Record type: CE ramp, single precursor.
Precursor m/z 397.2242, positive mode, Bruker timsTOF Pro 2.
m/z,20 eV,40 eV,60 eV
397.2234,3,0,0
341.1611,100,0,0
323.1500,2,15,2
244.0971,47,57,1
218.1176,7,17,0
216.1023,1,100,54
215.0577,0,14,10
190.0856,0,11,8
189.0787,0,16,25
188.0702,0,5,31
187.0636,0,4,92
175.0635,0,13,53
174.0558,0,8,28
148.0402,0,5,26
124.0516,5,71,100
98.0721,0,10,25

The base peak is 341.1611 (C18H21N4O3+) when the collision energy is low and 124.0516 (C5H6N3O+) when it is high.
1. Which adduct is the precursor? [M+H]+
2. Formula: C22H28N4O3
3. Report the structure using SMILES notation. CCOc1cc2c(c3[nH]c(C(=O)Nc4cc(C)nn4C(C)(C)C)cc13)OC(C)C2
